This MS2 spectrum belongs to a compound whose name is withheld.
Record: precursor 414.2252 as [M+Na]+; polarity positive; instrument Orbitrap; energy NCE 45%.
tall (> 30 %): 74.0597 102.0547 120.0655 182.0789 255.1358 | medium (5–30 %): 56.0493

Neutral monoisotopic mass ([M+Na]+): 414.2252 - 22.9892 = 391.2360 Da
My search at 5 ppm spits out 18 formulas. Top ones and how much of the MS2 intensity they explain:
C22H33NO5 +0.3 ppm, 100%
C15H33N7O3S -1.5 ppm, 87%
C17H34ClN5O3 +2.5 ppm, 87%
C19H34FNO6 -2.6 ppm, 87%
Top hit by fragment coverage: C22H33NO5 [+0.3 ppm, RDBE 7]
Main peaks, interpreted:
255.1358 C15H20NaO2+, loss of C7H13NO3
182.0789 C7H13NNaO3+, loss of C15H20O2
102.0547 C4H8NO2+, loss of C18H25NaO3
74.0597 C3H8NO+, loss of C19H25NaO4
56.0493 C3H6N+, loss of C19H27NaO5
Identified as Purpuride (C22H33NO5); SMILES: CC(=O)NC(C(=O)OC1CCC(C)(C)C2CCC3=C(COC3=O)C12C)C(C)C
Without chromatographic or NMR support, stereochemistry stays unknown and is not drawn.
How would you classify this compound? Naphthofurans
